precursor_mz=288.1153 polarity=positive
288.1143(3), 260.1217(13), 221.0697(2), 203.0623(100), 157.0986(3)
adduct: [M+H-NH3]+
candidate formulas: C9H23Cl2FN6 (+0.1 ppm), C15H17FN4O2 (+3.3 ppm), C10H23F2N2O4P (-5.8 ppm), C12H21FN4O2S (-7.7 ppm), C12H18F6N2 (-9.4 ppm); 36 CHNOPSFCl formulas within 10 ppm
formula: C15H17FN4O2
neutral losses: CO (carbon monoxide) to 260.1217
smiles: CCN(CC(N)=O)C(=O)c1cc(C)n(-c2ccc(F)cc2)n1
instrument: Bruker timsTOF Pro 2
collision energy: 20 eV
ccs: 171.0
